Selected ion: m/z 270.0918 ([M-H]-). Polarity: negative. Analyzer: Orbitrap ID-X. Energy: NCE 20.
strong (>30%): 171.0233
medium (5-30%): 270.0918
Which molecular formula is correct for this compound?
C11H17N3O3S
Propose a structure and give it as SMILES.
CCCCNC(=O)NS(=O)(=O)c1ccc(N)cc1
Compound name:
Carbutamide
